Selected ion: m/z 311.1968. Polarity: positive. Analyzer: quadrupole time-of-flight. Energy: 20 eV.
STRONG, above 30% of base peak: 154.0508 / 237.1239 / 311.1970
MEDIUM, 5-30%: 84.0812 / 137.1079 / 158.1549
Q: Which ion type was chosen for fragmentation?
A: [M+H]+
Q: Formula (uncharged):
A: C16H26N2O4
Q: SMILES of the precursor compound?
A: CC(C)COC1CCN(C(=O)CCN2C(=O)CCC2=O)CC1
